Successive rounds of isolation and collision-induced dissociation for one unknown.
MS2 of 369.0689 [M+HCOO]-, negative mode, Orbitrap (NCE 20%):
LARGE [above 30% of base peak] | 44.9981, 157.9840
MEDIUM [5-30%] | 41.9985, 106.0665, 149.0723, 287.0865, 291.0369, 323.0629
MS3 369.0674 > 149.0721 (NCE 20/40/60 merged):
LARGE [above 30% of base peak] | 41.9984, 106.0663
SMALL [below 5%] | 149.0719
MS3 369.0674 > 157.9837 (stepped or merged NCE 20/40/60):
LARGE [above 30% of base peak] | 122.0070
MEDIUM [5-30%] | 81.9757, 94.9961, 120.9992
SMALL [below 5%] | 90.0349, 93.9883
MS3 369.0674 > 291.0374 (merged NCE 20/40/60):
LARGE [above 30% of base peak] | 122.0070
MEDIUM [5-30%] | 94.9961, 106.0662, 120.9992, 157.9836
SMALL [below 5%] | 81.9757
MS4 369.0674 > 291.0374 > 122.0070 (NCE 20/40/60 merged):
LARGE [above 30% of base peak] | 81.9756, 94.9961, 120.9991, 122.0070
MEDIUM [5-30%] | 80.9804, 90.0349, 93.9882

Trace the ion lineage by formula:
C16H18ClN2O4S- -(C8H9ClO3S)-> C8H9N2O-
C16H18ClN2O4S- -(C10H13NO4)-> C6H5ClNS-
C16H18ClN2O4S- -(C2H6O3)-> C14H12ClN2OS- -(C8H8ClNO)-> C6H4NS-
Question: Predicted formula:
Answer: C15H17ClN2O2S
Question: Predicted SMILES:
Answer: COC(CNC(=O)Nc1ccccc1C)c1ccc(Cl)s1
